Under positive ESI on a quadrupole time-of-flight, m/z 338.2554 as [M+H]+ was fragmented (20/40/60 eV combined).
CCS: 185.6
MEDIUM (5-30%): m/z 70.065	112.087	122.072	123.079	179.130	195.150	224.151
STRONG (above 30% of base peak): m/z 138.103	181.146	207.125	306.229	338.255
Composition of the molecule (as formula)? C17H31N5O2
What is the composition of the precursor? C17H32N5O2+
Tentative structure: CCC(CC)(CNC(=O)N1CCn2c(C(C)C)nnc2C1C)OC
Can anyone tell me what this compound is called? N-(2-ethyl-2-methoxybutyl)-8-methyl-3-(propan-2-yl)-5H,6H,7H,8H-[1,2,4]triazolo[4,3-a]pyrazine-7-carboxamide
